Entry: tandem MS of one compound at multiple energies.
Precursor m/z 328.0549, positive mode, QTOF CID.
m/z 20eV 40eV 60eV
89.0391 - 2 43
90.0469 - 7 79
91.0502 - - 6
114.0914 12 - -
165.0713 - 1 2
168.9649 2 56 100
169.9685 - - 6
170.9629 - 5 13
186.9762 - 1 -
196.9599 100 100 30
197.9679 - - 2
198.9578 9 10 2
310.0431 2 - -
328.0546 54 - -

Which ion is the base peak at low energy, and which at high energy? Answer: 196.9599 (C8H6BrO+) and 168.9649 (C7H6Br+), respectively.
Precursor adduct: [M+H]+
From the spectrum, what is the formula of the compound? C14H18BrNO3
Report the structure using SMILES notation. Cc1cc(Br)cc(C(=O)N2CC(CO)OCC2C)c1
